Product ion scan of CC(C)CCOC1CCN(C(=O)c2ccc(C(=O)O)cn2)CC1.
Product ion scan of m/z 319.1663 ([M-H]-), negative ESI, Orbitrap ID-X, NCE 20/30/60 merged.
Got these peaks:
INTENSE (over 30%) | 85.0654 [C5H9O-] 87.0810 [C5H11O-] 122.0242 [C6H4NO2-] 187.0870 [C11H11N2O-] 319.1659 [C17H23N2O4-]
MODERATE (5 to 30%) | 50.0031 [C3N-] 76.0187 [C5H2N-] 157.0765 [C10H9N2-] 275.1760 [C16H23N2O2-]
FAINT (up to 5%) | 80.0501 [C5H6N-] 82.0657 [C5H8N-] 94.0293 [C5H4NO-] 121.0865 131.0708 159.0922 [C10H11N2-] 205.0976 [C11H13N2O2-] 245.1653 [C15H21N2O-]
